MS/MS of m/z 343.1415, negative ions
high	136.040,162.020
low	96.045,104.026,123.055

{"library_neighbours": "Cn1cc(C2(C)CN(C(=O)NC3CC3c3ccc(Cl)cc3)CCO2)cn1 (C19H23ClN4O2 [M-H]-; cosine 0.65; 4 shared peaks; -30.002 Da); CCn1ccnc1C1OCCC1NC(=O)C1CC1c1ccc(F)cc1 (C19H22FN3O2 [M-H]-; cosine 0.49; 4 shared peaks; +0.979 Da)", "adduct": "[M-H]-", "candidate_formulas": "C17H20N4O4 (+0.9 ppm), C13H25FO9 (+1.5 ppm), C14H27ClF2N2OS (-3.8 ppm), C17H20F4N2O (-7.0 ppm), C17H21ClN6 (-8.3 ppm); 62 CHNOPSFCl formulas within 10 ppm", "formula": "C17H20N4O4", "groups": "amide; nitro; benzene ring; morpholine; pyrazole", "smiles": "Cn1cc(C2(C)CN(C(=O)Cc3cccc([N+](=O)[O-])c3)CCO2)cn1", "name": "1-[2-methyl-2-(1-methyl-1H-pyrazol-4-yl)morpholin-4-yl]-2-(3-nitrophenyl)ethan-1-one", "instrument": "Bruker timsTOF Pro 2", "collision_energy": "40 eV", "ccs": "183.3"}
